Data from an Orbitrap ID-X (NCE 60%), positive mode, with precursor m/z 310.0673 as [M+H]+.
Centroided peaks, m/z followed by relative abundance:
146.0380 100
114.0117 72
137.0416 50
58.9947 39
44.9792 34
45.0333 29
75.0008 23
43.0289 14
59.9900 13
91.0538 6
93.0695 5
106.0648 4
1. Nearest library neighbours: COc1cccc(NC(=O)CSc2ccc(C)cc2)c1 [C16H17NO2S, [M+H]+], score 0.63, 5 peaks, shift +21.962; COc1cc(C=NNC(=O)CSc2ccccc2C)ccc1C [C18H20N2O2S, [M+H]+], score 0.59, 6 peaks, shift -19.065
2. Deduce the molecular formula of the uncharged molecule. C13H15N3O2S2
3. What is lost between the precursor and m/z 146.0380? C9H8OS
4. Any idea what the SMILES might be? O=C(CSc1ccc(C)cc1)Nc1nnc(COC)s1
